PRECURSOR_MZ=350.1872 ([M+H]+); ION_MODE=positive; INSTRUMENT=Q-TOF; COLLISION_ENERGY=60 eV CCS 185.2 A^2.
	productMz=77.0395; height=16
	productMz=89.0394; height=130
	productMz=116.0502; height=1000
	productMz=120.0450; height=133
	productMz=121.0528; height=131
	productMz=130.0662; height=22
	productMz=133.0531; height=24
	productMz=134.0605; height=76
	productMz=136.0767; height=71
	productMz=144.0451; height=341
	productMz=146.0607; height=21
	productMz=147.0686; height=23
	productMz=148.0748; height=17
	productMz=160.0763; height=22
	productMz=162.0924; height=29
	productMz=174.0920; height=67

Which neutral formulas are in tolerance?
C15H29Cl2N5 (-0.2 ppm), C21H23N3O2 (+2.6 ppm), C17H29ClFNO3 (-5.9 ppm), C26H23N (-9.0 ppm); 38 CHNOPSFCl formulas within 10 ppm
What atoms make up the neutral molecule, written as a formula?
C21H23N3O2
Any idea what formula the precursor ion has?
C21H24N3O2+
Peak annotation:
144.0451 C9H6NO+, 120.0450 C7H6NO+, 116.0502 C8H6N+
Which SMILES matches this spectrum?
COc1ccccc1N1CCC(NC(=O)c2cccc3cc[nH]c23)CC1
